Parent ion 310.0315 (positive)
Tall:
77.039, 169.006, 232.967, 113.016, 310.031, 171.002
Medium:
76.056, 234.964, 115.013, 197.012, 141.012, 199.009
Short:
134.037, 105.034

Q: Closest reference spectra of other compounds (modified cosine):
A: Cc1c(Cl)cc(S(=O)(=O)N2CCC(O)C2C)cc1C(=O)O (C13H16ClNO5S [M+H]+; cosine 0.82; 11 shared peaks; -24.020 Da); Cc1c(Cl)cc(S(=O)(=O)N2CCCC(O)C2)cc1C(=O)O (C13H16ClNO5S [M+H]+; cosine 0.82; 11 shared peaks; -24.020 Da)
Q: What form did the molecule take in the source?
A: [M+H]+
Q: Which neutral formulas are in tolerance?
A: C11H13ClFNO4S (+1.4 ppm), C9H9F2N3O5S (+3.6 ppm), C11H7F4NO5 (-5.9 ppm); 74 CHNOPSFCl formulas within 10 ppm
Q: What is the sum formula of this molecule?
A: C11H13ClFNO4S
Q: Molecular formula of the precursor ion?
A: C11H14ClFNO4S+
Q: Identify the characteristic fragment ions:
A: 77.039 = phenyl
Q: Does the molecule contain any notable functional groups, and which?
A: carboxylic acid; sulfonamide; benzene ring; aryl chloride
Q: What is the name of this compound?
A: 3-chloro-5-[(2-fluoroethyl)(methyl)sulfamoyl]-2-methylbenzoic acid
Q: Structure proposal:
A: Cc1c(Cl)cc(S(=O)(=O)N(C)CCF)cc1C(=O)O
Q: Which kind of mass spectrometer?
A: Bruker timsTOF Pro 2
Q: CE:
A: stepped 20/40/60 eV
Q: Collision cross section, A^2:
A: 164.1
